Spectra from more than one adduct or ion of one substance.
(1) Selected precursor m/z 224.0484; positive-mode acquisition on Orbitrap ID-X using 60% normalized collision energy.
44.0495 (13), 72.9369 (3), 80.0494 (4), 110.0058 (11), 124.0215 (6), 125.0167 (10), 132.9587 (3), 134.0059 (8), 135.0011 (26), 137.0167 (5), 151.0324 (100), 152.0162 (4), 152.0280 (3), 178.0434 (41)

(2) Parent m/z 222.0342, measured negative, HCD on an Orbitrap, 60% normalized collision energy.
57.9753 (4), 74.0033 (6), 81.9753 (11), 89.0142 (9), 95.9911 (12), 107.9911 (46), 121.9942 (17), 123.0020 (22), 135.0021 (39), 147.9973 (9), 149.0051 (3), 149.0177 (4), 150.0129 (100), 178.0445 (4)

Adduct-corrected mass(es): 223.0411 from 224.0484 as [M+H]+, 223.0415 from 222.0342 as [M-H]-.
1. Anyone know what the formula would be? C9H9N3O2S
2. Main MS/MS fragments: from the [M-H]- precursor, 178.0445 C8H8N3S-, 150.0129 C6H4N3S-, 149.0177 C7H5N2S-, 147.9973 C6H2N3S-, 135.0021 C6H3N2S-
3. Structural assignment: CC(Nc1ncnc2sccc12)C(=O)O
